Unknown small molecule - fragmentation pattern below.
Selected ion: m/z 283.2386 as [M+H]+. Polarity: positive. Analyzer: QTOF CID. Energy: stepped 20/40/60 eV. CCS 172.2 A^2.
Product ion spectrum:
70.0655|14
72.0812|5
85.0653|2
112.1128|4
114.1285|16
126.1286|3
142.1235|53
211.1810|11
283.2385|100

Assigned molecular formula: C16H30N2O2. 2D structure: CC1CC(C)CN(C(=O)CN2CC(C)OCC2(C)C)C1.
